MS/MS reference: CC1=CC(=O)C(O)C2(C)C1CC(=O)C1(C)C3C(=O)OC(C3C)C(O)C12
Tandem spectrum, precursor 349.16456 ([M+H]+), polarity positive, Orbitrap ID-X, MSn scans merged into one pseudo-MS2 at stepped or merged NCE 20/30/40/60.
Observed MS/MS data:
105.06950 214 C8H9+
123.04382 324 C7H7O2+
133.06400 164
239.14444 295 C17H19O+
257.15422 207 C17H21O2+
267.13774 173 C18H19O2+
285.14932 367 C18H21O3+
301.14401 167 C18H21O4+
303.15995 700 C18H23O4+
313.14436 364 C19H21O4+
331.15435 999 C19H23O5+
349.16489 618 C19H25O6+
